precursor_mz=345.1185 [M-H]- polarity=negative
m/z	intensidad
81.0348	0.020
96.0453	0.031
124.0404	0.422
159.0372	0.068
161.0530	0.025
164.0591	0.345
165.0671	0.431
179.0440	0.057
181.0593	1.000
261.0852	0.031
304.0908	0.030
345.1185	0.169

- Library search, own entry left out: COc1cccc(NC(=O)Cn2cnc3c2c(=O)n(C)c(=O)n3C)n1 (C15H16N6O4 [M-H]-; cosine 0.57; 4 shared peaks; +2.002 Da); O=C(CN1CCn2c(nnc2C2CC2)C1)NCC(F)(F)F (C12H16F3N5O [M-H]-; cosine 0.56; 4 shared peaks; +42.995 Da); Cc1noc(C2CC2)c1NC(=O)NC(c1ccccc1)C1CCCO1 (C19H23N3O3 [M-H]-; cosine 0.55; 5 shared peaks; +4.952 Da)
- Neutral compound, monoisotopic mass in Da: 346.1253
- Formula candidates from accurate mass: C14H17F3N4O3 (+1.4 ppm), C9H24ClN6O4P (-7.9 ppm), C18H28Cl2S (-9.0 ppm); 79 CHNOPSFCl formulas within 10 ppm
- Proposed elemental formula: C14H17F3N4O3
- Fragment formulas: 181.0593 C6H8F3N2O-, 165.0671 C8H9N2O2-, 164.0591 C8H8N2O2-, 159.0372 C6H5F2N2O-, 124.0404 C6H6NO2-
- Compound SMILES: C1C(=O)N(CCC(F)(F)F)CN1C(=O)Nc1c(C)noc1C1CC1
- Common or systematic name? N-(5-cyclopropyl-3-methyl-1,2-oxazol-4-yl)-4-oxo-3-(3,3,3-trifluoropropyl)imidazolidine-1-carboxamide
- Instrument: Bruker timsTOF Pro 2
- Collision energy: 20 eV
- Collision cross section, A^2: 181.4
